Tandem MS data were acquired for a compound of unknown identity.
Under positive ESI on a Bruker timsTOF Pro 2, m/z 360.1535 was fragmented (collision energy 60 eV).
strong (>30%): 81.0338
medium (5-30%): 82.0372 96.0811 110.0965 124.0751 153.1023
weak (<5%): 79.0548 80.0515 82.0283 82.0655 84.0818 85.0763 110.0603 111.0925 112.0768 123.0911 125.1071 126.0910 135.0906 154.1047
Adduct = [M+H]+
Formula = C16H20F3N3O3
Smiles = O=C1NCC2C1CCCN2CC(=O)N(Cc1ccco1)CC(F)(F)F
